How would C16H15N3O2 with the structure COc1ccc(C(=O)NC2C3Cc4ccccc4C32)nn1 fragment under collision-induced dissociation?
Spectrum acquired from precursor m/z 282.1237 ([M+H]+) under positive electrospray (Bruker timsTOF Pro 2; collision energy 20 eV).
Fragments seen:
Peak m/z = 117.0704 129.0703 137.0350 154.0614 166.0616 264.1121 282.1239
Abund = 6 100 14 6 48 4 66
ann = [C9H9+] [C10H9+] [C6H5N2O2+] [C6H8N3O2+] [C7H8N3O2+] [C16H14N3O+] [C16H16N3O2+]
